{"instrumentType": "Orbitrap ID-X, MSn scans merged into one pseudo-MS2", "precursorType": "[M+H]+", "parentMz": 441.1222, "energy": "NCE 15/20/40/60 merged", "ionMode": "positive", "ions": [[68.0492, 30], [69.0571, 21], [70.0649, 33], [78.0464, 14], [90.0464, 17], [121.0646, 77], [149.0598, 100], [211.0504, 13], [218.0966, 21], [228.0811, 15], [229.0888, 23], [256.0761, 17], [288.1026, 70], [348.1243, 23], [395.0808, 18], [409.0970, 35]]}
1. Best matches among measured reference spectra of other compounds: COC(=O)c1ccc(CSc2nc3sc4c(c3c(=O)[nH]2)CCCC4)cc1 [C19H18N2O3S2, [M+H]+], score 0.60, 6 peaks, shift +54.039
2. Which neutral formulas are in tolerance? C23H21ClN2O5 (+2.3 ppm), C14H26ClN6O4PS (-3.0 ppm), C12H19F2N8O6P (+3.6 ppm); 150 CHNOPSFCl formulas within 5 ppm
3. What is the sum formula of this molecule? C23H21ClN2O5
4. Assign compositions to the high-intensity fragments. 288.1026 C19H14NO2+, 149.0598 C9H9O2+, 121.0646 C8H9O+
5. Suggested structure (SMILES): COC(=O)c1ccc(C2c3[nH]c4ccccc4c3CC(C(=O)OC)N2C(=O)CCl)cc1
6. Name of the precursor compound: RSL3
